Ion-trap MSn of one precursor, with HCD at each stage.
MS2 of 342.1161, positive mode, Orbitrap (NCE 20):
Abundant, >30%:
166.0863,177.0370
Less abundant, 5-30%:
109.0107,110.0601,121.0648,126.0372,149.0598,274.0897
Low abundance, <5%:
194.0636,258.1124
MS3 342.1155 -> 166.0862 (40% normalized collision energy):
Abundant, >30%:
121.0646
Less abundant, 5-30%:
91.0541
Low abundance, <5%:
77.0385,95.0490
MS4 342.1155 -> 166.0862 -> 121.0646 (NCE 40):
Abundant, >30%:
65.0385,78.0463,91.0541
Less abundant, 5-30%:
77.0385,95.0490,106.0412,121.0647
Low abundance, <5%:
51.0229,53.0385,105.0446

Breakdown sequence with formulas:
C19H20NO3S+ -(C10H8OS)-> C9H12NO2+ -(CH3NO)-> C8H9O+
Adduct: [M+H]+
Formula: C19H19NO3S
Smiles: c1(CC(=O)NCC(c2ccco2)c2cccs2)cccc(OC)c1
